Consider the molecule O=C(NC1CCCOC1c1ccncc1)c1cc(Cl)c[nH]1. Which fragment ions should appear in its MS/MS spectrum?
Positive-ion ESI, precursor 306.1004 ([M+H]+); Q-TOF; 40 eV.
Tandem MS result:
106.066 5
134.061 100
162.092 59
CCS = 173.4
